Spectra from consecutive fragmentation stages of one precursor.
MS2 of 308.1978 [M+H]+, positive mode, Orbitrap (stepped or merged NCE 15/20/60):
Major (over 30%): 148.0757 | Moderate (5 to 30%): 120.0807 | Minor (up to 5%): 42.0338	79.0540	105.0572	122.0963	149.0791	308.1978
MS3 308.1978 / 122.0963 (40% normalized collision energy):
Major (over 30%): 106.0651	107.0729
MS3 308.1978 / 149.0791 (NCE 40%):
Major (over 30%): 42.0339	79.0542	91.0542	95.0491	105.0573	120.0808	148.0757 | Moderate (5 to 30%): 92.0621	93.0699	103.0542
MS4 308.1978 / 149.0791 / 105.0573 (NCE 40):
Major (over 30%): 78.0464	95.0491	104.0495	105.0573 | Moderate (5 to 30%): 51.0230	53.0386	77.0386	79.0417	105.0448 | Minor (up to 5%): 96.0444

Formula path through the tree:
C16H26N3O3+, minus C8H14N2O3 gives C8H12N+
- Deduce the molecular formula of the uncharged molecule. C16H25N3O3
- SMILES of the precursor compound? CN(C)c1ccc(C(=O)NCCCCCCC(=O)NO)cc1
